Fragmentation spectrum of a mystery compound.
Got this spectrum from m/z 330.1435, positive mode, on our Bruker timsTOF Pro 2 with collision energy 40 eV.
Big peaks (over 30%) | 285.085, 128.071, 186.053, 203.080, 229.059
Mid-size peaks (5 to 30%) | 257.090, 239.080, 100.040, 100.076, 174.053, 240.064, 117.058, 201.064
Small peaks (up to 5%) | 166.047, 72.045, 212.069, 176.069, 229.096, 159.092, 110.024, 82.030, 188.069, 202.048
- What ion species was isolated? [M+H]+
- Elemental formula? C15H18F3N3O2
- SMILES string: CCNC(=O)CCC(=O)N1CCc2ncc(C(F)(F)F)cc2C1
